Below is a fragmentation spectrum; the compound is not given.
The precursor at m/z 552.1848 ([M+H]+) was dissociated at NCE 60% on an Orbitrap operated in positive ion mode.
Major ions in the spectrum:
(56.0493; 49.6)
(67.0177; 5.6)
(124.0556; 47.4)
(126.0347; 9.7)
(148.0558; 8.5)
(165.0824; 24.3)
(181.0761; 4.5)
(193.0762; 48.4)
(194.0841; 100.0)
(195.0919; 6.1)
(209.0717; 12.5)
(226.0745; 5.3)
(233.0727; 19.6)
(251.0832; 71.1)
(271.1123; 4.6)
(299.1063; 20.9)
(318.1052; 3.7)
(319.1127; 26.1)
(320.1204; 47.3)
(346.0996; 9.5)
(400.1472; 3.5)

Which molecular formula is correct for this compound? C31H23F2N5O3. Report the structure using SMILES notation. Cc1c(C(=O)Nc2ccc(Oc3ccnc4[nH]cc(-c5ccccc5)c34)c(F)c2)c(=O)n(-c2ccc(F)cc2)n1C.
